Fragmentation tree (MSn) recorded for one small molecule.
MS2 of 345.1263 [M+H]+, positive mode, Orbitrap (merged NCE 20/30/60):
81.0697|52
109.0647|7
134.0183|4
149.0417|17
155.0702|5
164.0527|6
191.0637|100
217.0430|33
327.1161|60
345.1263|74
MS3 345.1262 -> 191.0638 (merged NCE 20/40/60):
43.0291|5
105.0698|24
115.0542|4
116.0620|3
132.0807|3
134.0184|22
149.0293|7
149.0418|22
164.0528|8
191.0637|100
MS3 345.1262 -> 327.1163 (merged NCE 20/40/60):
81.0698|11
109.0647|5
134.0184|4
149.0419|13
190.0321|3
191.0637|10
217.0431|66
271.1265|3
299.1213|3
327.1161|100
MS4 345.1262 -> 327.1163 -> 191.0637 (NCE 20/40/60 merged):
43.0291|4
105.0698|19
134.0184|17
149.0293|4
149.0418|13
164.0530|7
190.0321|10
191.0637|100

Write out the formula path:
C18H21N2O3S+ -(C8H10O3)-> C10H11N2S+
C18H21N2O3S+ -(H2O)-> C18H19N2O2S+ -(C8H8O2)-> C10H11N2S+
Which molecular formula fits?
C18H20N2O3S
SMILES:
Cc1ccc(-c2csc(NC(=O)C3CCCCC3C(=O)O)n2)cc1
